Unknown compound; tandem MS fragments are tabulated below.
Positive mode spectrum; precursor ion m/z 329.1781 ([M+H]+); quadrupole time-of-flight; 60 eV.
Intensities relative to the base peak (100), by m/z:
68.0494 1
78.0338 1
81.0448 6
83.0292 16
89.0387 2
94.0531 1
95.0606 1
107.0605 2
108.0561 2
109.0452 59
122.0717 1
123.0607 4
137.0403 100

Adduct [M+H]+ -> M = 329.1781 - 1.0073 = 328.1708 Da
Accurate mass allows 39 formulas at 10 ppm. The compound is C18H21FN4O (+2.7 ppm, 10 rings plus double bonds).
Annotated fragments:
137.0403 C8H6FO+, loss of C10H16N4
109.0452 C7H6F+, loss of C11H16N4O; fluorobenzyl
81.0448 C4H5N2+, loss of C14H17FN2O
Spectrum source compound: Cc1ccc(C(=O)N2CCC(N(C)Cc3ncccn3)C2)c(F)c1, C18H21FN4O.
